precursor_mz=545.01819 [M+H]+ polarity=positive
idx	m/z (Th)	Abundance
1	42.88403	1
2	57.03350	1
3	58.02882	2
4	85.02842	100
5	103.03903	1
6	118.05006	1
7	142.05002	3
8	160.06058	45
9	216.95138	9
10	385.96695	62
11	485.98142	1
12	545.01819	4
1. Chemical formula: C18H18ClIN6O4
2. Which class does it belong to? Nucleosides, nucleotides, and analogues / Purine nucleosides
3. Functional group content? amide; alcohol; benzene ring; imidazole; pyrimidine; aryl chloride
4. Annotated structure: N(Cc1cccc(I)c1)c1nc(Cl)nc2c1ncn2C1OC(C(=O)NC)C(O)C1O
5. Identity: 2-Cl-IB-Meca
6. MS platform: Orbitrap ID-X
7. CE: 30% (normalized)
